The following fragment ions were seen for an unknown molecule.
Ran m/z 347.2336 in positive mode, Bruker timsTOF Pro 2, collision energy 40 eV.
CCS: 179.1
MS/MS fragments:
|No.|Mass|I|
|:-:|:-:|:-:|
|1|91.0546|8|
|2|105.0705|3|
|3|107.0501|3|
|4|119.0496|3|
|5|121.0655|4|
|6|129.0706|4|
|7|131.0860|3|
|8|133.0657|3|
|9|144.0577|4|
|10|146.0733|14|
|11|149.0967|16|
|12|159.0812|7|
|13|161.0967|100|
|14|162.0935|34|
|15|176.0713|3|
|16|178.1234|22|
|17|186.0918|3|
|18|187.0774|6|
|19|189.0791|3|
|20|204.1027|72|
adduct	[M+H]+
formula	C20H30N2O3
smiles	C1(CCNC(=O)N2CCc3cccc(OC)c3CC2)CCOC(C)C1
